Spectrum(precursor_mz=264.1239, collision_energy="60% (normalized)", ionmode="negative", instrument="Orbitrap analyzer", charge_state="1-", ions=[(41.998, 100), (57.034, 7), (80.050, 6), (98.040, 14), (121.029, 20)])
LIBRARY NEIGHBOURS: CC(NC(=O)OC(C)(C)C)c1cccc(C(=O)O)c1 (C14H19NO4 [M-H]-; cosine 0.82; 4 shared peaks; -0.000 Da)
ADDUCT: [M-H]-
NEUTRAL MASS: 265.1314
CANDIDATE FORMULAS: C12H21F2NOS (-0.1 ppm), C14H19NO4 (-0.9 ppm), C8H20N5O3P (+3.0 ppm), C7H19N7O2S (-3.5 ppm); 7 CHNOPSFCl formulas within 5 ppm
FORMULA: C14H19NO4
DIAGNOSTIC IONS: 41.998 = cyanate
GROUPS: carboxylic acid; carbamate; benzene ring
SMILES: CC(NC(=O)OC(C)(C)C)c1ccc(C(=O)O)cc1
